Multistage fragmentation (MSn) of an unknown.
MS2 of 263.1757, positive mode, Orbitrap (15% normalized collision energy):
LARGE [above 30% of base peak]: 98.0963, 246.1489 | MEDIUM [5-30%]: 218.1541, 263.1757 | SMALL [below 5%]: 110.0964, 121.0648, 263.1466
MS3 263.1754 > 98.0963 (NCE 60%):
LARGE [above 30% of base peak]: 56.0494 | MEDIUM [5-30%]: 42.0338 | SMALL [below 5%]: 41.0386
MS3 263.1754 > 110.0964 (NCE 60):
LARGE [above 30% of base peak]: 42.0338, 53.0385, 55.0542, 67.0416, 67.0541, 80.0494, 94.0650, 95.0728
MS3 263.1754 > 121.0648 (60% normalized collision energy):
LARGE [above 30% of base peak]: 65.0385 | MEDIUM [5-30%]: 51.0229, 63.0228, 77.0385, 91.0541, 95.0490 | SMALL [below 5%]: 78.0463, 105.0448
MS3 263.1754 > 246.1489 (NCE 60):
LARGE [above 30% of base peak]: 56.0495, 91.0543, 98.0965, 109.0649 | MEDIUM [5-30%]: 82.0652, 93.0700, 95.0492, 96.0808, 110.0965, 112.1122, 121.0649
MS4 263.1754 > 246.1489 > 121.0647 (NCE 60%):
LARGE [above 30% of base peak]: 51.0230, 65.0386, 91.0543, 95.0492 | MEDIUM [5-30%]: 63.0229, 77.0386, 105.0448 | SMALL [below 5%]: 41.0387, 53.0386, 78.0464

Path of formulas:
C15H23N2O2+ -(C9H11NO2)-> C6H12N+
C15H23N2O2+ -(C8H11NO2)-> C7H12N+
C15H23N2O2+ -(C7H14N2O)-> C8H9O+
C15H23N2O2+ -(H3N)-> C15H20NO2+ -(C7H11NO)-> C8H9O+
Q: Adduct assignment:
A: [M+H]+
Q: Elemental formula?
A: C15H22N2O2
Q: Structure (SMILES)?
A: CC1CCN(C(=O)COc2cccc(CN)c2)CC1
Q: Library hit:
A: {3-[2-(4-methylpiperidin-1-yl)-2-oxoethoxy]benzyl}amine
